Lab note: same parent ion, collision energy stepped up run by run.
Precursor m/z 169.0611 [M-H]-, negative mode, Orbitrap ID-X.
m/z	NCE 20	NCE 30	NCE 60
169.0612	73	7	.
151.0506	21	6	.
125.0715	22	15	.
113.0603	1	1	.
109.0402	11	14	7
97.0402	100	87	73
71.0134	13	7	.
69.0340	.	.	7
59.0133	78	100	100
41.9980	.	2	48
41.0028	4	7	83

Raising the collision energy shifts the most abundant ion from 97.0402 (C4H5N2O-) to 59.0133 (C2H3O2-).
FRAGMENTS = 151.0506 C7H7N2O2-; 125.0715 C6H9N2O-; 109.0402 C5H5N2O-; 97.0402 C4H5N2O-; 71.0134 C3H3O2-; 59.0133 C2H3O2-; 41.9980 CNO-; 41.0028 C2HO-
FORMULA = C7H10N2O3
SMILES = CC1=NNC(=O)C1CCC(=O)O
